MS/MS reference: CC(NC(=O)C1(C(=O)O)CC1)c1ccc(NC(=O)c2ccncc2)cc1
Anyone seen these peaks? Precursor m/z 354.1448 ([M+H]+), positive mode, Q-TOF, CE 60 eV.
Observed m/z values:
77.0392 -> 12; 78.0343 -> 85; 79.0425 -> 9; 91.0550 -> 18; 93.0700 -> 9; 103.0549 -> 16
106.0296 -> 100; 121.0657 -> 38
Ion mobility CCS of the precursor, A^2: 150.6
